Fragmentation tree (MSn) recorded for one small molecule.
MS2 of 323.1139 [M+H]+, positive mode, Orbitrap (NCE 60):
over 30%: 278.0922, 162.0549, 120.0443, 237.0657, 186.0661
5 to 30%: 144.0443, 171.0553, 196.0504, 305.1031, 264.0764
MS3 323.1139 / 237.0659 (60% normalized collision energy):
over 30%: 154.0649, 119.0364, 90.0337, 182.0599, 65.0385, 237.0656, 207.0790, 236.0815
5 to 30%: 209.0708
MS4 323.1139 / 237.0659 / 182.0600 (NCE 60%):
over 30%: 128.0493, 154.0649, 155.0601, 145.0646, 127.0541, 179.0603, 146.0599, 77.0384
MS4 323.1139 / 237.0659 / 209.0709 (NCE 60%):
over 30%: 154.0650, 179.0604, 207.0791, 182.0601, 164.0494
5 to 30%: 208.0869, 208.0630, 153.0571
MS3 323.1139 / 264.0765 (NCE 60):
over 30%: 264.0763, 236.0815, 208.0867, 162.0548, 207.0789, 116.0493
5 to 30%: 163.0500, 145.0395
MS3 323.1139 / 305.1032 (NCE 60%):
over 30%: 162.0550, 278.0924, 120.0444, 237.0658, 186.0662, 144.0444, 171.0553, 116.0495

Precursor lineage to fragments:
C17H15N4O3+, minus H2O gives C17H13N4O2+
Give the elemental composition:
C17H14N4O3
Structure, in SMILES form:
O=C(O)c1ccccc1Nc1ccnc(Nc2cccc(O)c2)n1
Name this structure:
4-anilinopyrimidine 8c
